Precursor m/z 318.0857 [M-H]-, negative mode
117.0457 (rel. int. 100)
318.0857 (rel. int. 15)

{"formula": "C16H12F3N3O", "name": "N-{[3-(TRIFLUOROMETHYL)PHENYL]METHYL}-1H-PYRROLO[2,3-B]PYRIDINE-3-CARBOXAMIDE", "smiles": "O=C(NCc1cccc(C(F)(F)F)c1)c1c[nH]c2ncccc12", "instrument": "Orbitrap ID-X, MSn scans merged into one pseudo-MS2", "collision_energy": "merged NCE 20/40/45/60"}
